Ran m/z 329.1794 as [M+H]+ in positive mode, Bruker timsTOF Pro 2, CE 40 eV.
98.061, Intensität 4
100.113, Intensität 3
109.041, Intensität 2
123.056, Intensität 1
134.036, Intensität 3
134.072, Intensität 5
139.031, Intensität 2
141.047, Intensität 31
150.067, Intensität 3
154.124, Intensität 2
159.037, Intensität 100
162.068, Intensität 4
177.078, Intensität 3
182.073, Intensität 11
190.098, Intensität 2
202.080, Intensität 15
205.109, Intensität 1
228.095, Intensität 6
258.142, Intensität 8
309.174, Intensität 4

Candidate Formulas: C14H29FO5S (+0.5 ppm), C15H22F2N4O2 (+3.2 ppm), C14H26F2O6 (+7.2 ppm), C10H20F4N8 (-7.9 ppm), C20H22F2N2 (-9.1 ppm); 35 CHNOPSFCl formulas within 10 ppm
Formula: C15H22F2N4O2
Smiles: CC(C)CN1CCN(C(=O)c2cnn(C)c2C(F)F)C(C)C1=O
